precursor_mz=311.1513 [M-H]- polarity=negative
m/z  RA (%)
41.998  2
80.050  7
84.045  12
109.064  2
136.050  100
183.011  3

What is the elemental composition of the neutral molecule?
C17H20N4O2
IHD?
10
Structural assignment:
Cc1[nH]nc(NC(=O)c2ccc(CN3CCCC3=O)cc2)c1C
Instrument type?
Orbitrap ID-X
Which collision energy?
NCE 60%
